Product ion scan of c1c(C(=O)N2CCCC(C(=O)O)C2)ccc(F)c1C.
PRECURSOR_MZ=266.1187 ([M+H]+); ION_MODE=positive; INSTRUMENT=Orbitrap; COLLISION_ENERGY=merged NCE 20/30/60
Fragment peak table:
Intense, 30-100%: 137.0394 [C8H6FO+], 109.0444 [C7H6F+]
Moderate, 5-30%: 266.1183 [C14H17FNO3+], 248.1078 [C14H15FNO2+], 112.0754 [C6H10NO+], 127.0549, 84.0805 [C5H10N+]
Faint, 0-5%: 83.0288
